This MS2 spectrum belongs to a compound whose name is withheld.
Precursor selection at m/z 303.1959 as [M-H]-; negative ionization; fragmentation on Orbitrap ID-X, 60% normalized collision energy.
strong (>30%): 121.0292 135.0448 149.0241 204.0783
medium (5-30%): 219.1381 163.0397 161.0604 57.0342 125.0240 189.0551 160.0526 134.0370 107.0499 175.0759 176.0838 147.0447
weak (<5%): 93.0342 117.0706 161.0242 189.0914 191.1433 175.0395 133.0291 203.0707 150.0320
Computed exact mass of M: 304.2038. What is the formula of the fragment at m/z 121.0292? C7H5O2-. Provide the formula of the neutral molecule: C19H28O3. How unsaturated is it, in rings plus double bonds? 6. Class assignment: Quinone and hydroquinone lipids. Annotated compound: Flavoglaucin. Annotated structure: CCCCCCCc1c(O)cc(CC=C(C)C)c(O)c1C=O.
